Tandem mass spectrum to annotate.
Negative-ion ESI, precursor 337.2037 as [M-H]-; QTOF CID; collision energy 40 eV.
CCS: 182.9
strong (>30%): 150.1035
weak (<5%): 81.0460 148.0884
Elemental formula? C20H26N4O
Functional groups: urea, benzene ring, piperidine, imidazole
Connectivity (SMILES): n1cc[nH]c1C1CCCN(C(=O)NC(c2ccccc2)C2CCC2)C1
Chemical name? N-[cyclobutyl(phenyl)methyl]-3-(1H-imidazol-2-yl)piperidine-1-carboxamide
